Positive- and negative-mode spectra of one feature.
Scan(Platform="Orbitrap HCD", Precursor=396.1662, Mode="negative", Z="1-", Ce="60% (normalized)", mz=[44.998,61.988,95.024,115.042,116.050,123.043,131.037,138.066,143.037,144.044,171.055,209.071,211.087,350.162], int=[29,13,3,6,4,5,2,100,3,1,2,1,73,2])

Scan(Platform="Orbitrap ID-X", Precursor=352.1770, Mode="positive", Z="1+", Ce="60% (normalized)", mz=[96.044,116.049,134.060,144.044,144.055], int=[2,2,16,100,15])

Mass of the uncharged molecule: 351.1680 from 396.1662 as [M+HCOO]-, 351.1697 from 352.1770 as [M+H]+.
1. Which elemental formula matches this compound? C19H21N5O2
2. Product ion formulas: from the [M+HCOO]- precursor, 211.087 C13H11N2O-, 138.066 C6H8N3O-, 123.043 C5H5N3O-, 116.050 C8H6N-, 115.042 C8H5N-
3. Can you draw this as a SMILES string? N(C)(C)c1cncc(OC2CCN(C(=O)c3ccc4[nH]ccc4c3)C2)n1
